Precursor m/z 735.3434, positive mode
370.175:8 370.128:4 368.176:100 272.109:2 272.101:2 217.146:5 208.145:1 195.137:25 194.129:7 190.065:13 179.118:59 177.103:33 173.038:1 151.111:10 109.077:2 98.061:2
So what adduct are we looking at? [2M+H]+. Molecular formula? C16H25N5O3S. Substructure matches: sulfonamide; imidazole; pyrazole. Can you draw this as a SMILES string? CCn1cc(C2OCCCC2NS(=O)(=O)c2cn(C(C)C)cn2)cn1. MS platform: Bruker timsTOF Pro 2. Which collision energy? stepped 20/40/60 eV. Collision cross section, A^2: 262.9.
